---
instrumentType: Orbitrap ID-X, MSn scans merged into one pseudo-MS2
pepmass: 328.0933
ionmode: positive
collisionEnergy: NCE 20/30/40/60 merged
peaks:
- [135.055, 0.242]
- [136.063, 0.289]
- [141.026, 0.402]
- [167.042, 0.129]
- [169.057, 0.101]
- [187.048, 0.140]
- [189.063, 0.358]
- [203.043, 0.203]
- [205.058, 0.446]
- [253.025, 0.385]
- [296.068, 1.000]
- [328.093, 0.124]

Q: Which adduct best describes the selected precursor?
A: [M+H]+
Q: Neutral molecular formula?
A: C11H16F3N3O3S
Q: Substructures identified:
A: methoxy; sulfonamide; pyridine; trifluoromethyl
Q: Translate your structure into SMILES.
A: CCNS(=O)(=O)c1ccc(C(F)(F)F)nc1NCCOC
